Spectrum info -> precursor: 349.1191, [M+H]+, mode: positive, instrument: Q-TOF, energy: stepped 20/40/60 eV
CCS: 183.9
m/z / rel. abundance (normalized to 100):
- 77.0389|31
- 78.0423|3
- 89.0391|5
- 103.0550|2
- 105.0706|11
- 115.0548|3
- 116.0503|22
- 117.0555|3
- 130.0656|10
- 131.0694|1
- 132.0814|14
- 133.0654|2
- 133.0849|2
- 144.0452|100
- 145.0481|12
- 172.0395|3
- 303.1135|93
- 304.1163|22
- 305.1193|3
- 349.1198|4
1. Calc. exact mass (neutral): 348.1110
2. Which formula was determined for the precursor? C20H17N2O4+
3. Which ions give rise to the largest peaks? 303.1135 C19H15N2O2+, 144.0452 C9H6NO+, 132.0814 C9H10N+, 116.0503 C8H6N+, 77.0389 C6H5+
4. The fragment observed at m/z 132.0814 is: C9H10N+
5. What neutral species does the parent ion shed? CH2O2 (formic acid (or H2O + CO)) to 303.1135
6. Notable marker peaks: 77.0389 = phenyl
7. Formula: C20H16N2O4
8. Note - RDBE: 14
9. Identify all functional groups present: carboxylic acid; amide; benzene ring
10. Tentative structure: O=C(O)C1Cc2ccccc2CN1C(=O)c1cc(-c2ccccc2)no1
11. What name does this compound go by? 2-(3-phenyl-1,2-oxazole-5-carbonyl)-1,2,3,4-tetrahydroisoquinoline-3-carboxylic acid
